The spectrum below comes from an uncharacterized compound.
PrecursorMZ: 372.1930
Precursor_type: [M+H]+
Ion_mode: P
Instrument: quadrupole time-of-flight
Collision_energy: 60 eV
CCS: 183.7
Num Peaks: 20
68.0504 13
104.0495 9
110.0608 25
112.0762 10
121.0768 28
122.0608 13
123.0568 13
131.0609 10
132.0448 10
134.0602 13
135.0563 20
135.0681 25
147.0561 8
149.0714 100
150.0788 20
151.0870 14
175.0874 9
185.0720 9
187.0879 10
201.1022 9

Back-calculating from [M+H]+, 372.1930 - 1.0073 yields a neutral mass of 371.1857 Da.
Tolerance 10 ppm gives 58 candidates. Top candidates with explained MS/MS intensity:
C13H25N9O2S +1.4 ppm, 98%
C20H25N3O4 +3.3 ppm, 100%
C18H22FN7O -3.4 ppm, 100%
C14H26N7O3P +6.1 ppm, 98%
C15H23F2N7O2 -6.5 ppm, 98%
Candidate C20H25N3O4 preferred (+3.3 ppm, RDBE 10); candidates such as C18H22FN7O achieve the same coverage only with more heteroatom kinds.
Subformula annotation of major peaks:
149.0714 C8H9N2O+, loss of C12H17NO3
135.0681 C8H9NO+, loss of C12H17N2O3
135.0563 C7H7N2O+, loss of C13H19NO3
121.0768 C7H9N2+, loss of C13H17NO4
110.0608 C6H8NO+, loss of C14H18N2O3
Everything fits 2-(3,5-dimethyl-1,2-oxazol-4-yl)-N-[4-(2,2-dimethylpropanoyl)-3,4-dihydro-2H-1,4-benzoxazin-6-yl]acetamide, C20H25N3O4, SMILES c1(NC(=O)Cc2c(C)noc2C)ccc2c(c1)N(C(=O)C(C)(C)C)CCO2.
